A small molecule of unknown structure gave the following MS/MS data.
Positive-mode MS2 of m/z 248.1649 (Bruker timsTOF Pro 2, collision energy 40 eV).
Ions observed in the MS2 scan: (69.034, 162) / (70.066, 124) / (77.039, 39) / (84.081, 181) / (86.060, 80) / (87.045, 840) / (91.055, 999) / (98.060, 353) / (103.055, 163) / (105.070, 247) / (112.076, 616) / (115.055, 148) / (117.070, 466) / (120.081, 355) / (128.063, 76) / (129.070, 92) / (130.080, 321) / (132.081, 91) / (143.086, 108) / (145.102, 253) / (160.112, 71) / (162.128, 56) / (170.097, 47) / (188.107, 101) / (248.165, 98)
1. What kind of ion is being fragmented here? [M+H]+
2. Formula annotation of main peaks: 112.076 C6H10NO+; 91.055 C7H7+; 87.045 C4H7O2+
3. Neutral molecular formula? C15H21NO2
4. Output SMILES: C1(c2ccccc2)CC(C)N(CCCC(=O)O)C1
